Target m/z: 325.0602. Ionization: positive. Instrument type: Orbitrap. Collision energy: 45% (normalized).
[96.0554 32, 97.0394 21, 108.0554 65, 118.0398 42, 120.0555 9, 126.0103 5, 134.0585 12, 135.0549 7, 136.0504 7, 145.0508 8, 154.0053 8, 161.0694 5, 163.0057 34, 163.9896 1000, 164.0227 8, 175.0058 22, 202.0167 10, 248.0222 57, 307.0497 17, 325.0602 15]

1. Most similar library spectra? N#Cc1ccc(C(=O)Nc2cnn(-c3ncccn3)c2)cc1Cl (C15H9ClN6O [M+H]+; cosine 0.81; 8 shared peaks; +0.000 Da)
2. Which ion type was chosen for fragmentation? [M+H]+
3. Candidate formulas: C11H20Cl2F2O2S (0.0 ppm), C12H12N4O5S (+0.3 ppm), C15H9ClN6O (+0.9 ppm), C10H19Cl2FO6 (-4.2 ppm), C9H10F6N2O4 (-4.8 ppm); 54 CHNOPSFCl formulas within 5 ppm
4. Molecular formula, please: C15H9ClN6O
5. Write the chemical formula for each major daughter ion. 163.9896 C8H3ClNO+; 163.0057 C8H4ClN2+
6. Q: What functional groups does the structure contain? amide; nitrile; benzene ring; pyrazole; pyrimidine; aryl chloride
7. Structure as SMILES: N#Cc1ccc(Cl)c(C(=O)Nc2cnn(-c3ncccn3)c2)c1
